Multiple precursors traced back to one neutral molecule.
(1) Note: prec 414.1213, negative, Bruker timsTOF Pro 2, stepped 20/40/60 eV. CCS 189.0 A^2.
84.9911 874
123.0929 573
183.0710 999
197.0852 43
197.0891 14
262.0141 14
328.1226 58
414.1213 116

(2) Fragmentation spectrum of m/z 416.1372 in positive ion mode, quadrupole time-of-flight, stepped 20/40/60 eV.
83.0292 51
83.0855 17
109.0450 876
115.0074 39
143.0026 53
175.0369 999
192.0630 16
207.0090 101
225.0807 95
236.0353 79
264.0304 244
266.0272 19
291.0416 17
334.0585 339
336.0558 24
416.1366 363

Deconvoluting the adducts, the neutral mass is 415.1286 from 414.1213 as [M-H]-, 415.1299 from 416.1372 as [M+H]+.
Q: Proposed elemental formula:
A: C17H20F3N5O2S
Q: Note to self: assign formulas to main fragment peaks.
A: from the [M-H]- precursor, 183.0710 C7H11N4S-; 84.9911 CF3O-
Q: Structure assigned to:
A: 2-[(1-cyclohexyl-1H-1,2,3,4-tetrazol-5-yl)sulfanyl]-N-{[2-(trifluoromethoxy)phenyl]methyl}acetamide
Q: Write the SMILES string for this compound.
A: O=C(CSc1nnnn1C1CCCCC1)NCc1ccccc1OC(F)(F)F
